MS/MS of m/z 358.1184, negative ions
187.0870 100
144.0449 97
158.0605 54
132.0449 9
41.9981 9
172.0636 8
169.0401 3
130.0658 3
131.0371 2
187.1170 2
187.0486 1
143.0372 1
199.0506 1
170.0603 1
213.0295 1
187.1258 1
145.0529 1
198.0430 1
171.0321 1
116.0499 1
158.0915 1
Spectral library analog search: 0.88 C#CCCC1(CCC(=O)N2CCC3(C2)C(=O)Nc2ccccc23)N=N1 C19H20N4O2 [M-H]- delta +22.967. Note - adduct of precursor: [M-H]-. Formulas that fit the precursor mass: C17H21F3NO2P (-1.5 ppm), C11H15F2N9O3 (-2.5 ppm), C12H24F2N3O3PS (+3.5 ppm), C21H17N3O3 (-3.7 ppm), C14H22F4NO3P (-4.6 ppm); 42 CHNOPSFCl formulas within 5 ppm. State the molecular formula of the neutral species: C21H17N3O3. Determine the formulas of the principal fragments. 187.0870 C11H11N2O-; 158.0605 C10H8NO-; 144.0449 C9H6NO-; 132.0449 C8H6NO-; 41.9981 CNO-. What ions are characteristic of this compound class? 41.9981 = cyanate. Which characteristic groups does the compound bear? amide; lactam; benzene ring; pyridine; pyrrolidine. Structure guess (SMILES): O=C(c1c[nH]c(=O)c2ccccc12)N1CCC2(C1)C(=O)Nc1ccccc12. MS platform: Orbitrap ID-X. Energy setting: NCE 60.
